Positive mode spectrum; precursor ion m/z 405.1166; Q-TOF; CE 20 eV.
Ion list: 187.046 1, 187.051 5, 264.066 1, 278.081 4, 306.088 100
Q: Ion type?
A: [M+H]+
Q: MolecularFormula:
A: C19H15F3N4O3
Q: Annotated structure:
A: C(F)(F)(F)CNC(=O)c1ccccc1NC(=O)c1nn(C)c(=O)c2ccccc12
